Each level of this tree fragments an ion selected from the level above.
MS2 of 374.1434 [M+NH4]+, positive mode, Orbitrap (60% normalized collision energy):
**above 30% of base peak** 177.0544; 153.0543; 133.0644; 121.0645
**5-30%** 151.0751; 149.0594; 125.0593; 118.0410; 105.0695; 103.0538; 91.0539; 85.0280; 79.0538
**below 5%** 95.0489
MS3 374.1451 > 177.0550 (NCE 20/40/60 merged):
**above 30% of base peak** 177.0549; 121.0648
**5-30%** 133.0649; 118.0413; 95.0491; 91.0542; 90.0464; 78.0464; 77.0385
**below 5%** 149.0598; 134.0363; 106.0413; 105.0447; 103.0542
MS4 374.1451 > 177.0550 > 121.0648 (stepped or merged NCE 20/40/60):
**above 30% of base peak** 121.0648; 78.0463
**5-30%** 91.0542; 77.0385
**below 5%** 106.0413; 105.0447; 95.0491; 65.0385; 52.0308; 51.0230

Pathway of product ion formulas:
C16H24NO9+ -(C6H15NO6)-> C10H9O3+ -(C2O2)-> C8H9O+
1. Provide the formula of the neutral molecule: C16H20O9
2. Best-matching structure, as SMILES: COc1ccc(C=CC(=O)O)c(OC2OC(CO)C(O)C(O)C2O)c1
3. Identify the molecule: 2-beta-D-Glucopyranosyloxy-4-methoxy-cis-cinnamic acid
4. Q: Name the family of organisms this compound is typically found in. Asteraceae
